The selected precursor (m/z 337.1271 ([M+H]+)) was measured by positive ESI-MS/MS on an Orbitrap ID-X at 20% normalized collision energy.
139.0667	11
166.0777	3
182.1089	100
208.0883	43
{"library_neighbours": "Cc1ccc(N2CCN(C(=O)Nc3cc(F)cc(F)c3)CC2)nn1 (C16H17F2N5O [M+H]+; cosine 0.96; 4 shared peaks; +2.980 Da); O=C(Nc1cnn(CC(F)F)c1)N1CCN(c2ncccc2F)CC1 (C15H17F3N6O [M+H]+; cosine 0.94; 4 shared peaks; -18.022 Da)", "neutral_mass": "336.1198", "formula": "C16H15F3N4O", "precursor_ion": "C16H16F3N4O+", "smiles": "O=C(Nc1cc(F)cc(F)c1)N1CCN(c2ncccc2F)CC1"}
